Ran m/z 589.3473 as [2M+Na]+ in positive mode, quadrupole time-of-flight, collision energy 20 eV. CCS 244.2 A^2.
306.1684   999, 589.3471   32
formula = C15H25NO4
